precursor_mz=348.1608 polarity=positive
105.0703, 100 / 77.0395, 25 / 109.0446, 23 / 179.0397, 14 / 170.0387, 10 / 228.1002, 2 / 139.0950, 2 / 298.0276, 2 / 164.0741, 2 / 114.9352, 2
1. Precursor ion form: [M+Na]+
2. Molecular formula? C17H27NO3S
3. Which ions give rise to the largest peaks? 179.0397 C9H9NOS+; 105.0703 C8H9+; 77.0395 C6H5+
4. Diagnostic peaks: 77.0395 = phenyl
5. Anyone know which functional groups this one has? sulfonamide, benzene ring, piperidine
6. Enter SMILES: c1c(C)cccc1CS(=O)(=O)N1CCC(OCC(C)C)CC1
7. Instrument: Bruker timsTOF Pro 2
8. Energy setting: 60 eV
9. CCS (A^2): 184.3
